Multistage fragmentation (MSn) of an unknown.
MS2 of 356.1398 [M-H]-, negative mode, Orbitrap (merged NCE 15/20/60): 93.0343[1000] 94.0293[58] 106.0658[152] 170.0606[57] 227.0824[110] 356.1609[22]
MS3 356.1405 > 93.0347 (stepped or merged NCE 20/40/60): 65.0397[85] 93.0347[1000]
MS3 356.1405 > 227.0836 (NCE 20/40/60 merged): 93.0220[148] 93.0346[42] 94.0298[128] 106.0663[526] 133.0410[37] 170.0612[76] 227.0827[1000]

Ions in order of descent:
C22H18N3O2- -(C16H13N3O)-> C6H5O-
C22H18N3O2- -(C9H7N)-> C13H11N2O2-
FORMULA: C22H19N3O2
SMILES: CN(Cc1cc2ccccc2[nH]1)C(=O)c1cnccc1Oc1ccccc1
